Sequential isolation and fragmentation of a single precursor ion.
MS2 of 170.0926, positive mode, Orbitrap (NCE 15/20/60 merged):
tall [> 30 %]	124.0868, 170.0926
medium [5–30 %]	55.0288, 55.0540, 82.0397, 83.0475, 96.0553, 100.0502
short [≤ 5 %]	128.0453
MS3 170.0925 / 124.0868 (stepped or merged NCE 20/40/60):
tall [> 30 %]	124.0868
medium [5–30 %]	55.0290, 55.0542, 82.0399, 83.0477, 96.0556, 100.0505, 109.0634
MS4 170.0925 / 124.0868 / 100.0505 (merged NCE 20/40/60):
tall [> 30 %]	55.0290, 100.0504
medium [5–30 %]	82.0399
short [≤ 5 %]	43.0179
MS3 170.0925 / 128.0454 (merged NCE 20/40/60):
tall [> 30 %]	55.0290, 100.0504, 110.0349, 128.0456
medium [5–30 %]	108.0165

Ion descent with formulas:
C7H12N3O2+, minus CH2O2 gives C6H10N3+
C7H12N3O2+, minus C3H6 gives C4H6N3O2+
Q: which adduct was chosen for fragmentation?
[M+H]+
Formula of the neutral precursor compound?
C7H11N3O2
Annotated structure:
c1n[nH]c(C(C(=O)O)C(C)C)n1
